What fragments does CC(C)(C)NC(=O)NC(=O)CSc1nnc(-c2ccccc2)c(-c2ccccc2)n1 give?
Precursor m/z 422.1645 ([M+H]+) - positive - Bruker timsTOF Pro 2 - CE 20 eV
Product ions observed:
74.0965[0.02] C4H12N+
306.0702[0.59] C17H12N3OS+
308.0687[0.05]
323.0967[0.20] C17H15N4OS+
349.0760[1.00] C18H13N4O2S+
351.0740[0.07]
422.1658[0.03] C22H24N5O2S+
CCS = 211.5
